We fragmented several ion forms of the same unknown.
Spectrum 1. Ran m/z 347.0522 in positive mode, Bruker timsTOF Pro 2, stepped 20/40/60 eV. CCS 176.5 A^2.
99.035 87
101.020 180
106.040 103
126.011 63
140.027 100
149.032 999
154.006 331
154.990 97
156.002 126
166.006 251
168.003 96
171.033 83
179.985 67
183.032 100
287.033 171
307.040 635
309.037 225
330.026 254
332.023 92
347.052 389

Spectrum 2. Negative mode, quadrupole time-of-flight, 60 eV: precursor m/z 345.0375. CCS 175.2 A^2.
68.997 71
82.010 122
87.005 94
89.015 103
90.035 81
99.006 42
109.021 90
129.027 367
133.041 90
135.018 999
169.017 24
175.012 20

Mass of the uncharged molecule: 346.0449 from 347.0522 as [M+H]+, 346.0448 from 345.0375 as [M-H]-.
- Give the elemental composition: C13H10ClF3N4O2
- Fragment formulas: from the [M-H]- precursor, 135.018 C4H2F3N2-; 133.041 C7H5N2O-; 129.027 C5H3F2N2-; 109.021 C5H2FN2-; 89.015 C5HN2-
- Structure, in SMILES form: n1c(C(F)(F)F)ccn1CC(=O)Nc1ccc(C(N)=O)c(Cl)c1
